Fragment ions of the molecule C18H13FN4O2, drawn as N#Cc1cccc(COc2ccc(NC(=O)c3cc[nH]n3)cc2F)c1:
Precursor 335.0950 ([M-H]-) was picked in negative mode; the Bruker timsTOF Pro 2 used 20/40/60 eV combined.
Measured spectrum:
- intense (30-100%): 219.045 125.028
- moderate (5-30%): 335.096 [C18H12FN4O2-] 199.039 [C10H5N3O2-] 149.029
- faint (0-5%): 315.088 [C18H11N4O2-] 241.078 [C14H10FN2O-] 152.016 [C7H3FNO2-]
